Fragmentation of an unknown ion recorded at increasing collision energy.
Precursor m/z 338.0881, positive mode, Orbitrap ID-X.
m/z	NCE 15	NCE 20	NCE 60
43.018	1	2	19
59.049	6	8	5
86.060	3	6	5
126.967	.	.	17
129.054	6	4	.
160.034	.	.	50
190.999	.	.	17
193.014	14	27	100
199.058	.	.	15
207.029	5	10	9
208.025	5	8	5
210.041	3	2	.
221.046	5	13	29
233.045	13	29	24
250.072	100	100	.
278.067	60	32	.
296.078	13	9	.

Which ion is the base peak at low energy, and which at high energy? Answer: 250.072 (C13H16NS2+) and 193.014 (C10H9S2+), respectively.
1. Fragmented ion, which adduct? [M+H]+
2. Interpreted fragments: 296.078 C14H18NO2S2+; 278.067 C14H16NOS2+; 250.072 C13H16NS2+; 193.014 C10H9S2+; 190.999 C10H7S2+; 43.018 C2H3O+
3. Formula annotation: C16H19NO3S2
4. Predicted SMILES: CC(=O)OC(C)(C)C(=O)NCCc1ccc(-c2cccs2)s1
